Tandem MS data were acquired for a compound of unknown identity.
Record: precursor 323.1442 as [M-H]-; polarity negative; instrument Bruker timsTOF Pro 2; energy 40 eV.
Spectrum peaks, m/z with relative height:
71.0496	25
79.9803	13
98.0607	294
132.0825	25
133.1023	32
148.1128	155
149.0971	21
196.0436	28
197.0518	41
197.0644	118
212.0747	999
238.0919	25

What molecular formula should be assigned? C16H24N2O3S. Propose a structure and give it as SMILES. c1cc(C(C)(C)C)ccc1S(=O)(=O)NCCC(=O)NCC=C.
